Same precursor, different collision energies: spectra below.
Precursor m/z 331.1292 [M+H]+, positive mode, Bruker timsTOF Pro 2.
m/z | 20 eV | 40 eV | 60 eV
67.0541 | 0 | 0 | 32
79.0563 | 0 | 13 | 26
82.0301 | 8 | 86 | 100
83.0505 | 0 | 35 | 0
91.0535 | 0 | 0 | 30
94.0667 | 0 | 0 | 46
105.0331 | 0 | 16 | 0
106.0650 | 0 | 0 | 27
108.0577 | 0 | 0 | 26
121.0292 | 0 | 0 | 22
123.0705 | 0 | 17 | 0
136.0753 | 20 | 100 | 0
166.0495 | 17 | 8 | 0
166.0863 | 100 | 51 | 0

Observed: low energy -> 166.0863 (C9H12NO2+) base peak; high energy -> 82.0301 (C4H4NO+) base peak.
- Note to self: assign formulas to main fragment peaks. 166.0863 C9H12NO2+, 166.0495 C8H8NO3+, 136.0753 C8H10NO+, 123.0705 C7H9NO+, 121.0292 C7H5O2+, 108.0577 C7H8O+, 106.0650 C7H8N+, 105.0331 C7H5O+
- Assigned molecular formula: C17H18N2O5
- Compound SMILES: Cc1cc(C2(NC(=O)c3cccc(C(=O)O)c3)CCOCC2)on1
- Which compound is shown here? 3-{[4-(3-methyl-1,2-oxazol-5-yl)oxan-4-yl]carbamoyl}benzoic acid
